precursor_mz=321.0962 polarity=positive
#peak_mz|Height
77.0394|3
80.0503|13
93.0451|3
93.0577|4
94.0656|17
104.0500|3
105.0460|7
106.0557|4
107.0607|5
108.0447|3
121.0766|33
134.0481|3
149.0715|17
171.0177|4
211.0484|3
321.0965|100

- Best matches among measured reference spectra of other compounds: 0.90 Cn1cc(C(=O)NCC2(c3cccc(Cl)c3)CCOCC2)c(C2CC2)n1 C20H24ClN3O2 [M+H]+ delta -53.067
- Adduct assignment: [M+H]+
- Proposed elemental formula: C15H11F3N4O
- Annotated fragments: 211.0484 C10H6F3N2+, 171.0177 C7H2F3N2+, 107.0607 C6H7N2+, 104.0500 C7H6N+, 94.0656 C6H8N+
- Calculate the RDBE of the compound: 11
- Connectivity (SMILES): Cn1cc(C2CC2c2nc(-c3cc(F)c(F)c(F)c3)no2)cn1
- Instrument: Bruker timsTOF Pro 2
- Which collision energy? 20/40/60 eV combined
- Collision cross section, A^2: 185.3
